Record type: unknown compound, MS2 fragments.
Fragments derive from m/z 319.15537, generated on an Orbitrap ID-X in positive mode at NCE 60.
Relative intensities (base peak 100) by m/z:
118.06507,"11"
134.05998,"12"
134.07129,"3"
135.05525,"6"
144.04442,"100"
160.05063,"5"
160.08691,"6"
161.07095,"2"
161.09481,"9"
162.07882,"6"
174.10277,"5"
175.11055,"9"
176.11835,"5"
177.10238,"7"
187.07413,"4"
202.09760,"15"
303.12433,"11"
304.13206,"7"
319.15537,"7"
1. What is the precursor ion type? [M+H]+
2. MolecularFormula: C19H18N4O
3. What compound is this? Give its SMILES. c1cc(NC(=O)c2cccc3[nH]ccc23)cc2[nH]c(C(C)C)nc12
4. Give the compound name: EiM08-38465
